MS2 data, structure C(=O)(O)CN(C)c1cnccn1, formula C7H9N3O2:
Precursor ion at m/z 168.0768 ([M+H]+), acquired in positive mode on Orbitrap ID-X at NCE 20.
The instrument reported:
83.060 <4>
95.060 <25>
109.063 <6> (C5H7N3+)
122.071 <9> (C6H8N3+)
124.087 <25> (C6H10N3+)
168.077 <100> (C7H10N3O2+)
